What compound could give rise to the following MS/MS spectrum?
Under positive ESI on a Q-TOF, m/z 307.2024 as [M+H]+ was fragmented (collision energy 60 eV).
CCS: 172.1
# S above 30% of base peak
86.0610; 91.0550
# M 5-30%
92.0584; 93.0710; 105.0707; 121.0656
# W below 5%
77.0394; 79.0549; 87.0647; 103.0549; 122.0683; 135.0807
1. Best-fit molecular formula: C17H26N2O3
2. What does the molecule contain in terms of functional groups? amide, methoxy, secondary amine, benzene ring, morpholine
3. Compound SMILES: COc1ccccc1CC(C)(C)CNC(=O)C1COCCN1
